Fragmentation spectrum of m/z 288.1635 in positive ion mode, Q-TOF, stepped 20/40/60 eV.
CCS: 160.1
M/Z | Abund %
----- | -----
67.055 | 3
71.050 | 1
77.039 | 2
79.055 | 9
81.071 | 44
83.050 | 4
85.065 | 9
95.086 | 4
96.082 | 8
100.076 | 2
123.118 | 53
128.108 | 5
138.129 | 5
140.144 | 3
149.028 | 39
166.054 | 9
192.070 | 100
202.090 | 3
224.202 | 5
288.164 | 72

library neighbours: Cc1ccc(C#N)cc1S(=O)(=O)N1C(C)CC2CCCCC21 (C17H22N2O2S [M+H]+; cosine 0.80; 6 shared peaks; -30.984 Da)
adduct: [M+H]+
formula: C14H25NO3S
name: 2-methyl-1-[(oxolan-2-yl)methanesulfonyl]-octahydro-1H-indole
smiles: CC1CC2CCCCC2N1S(=O)(=O)CC1CCCO1
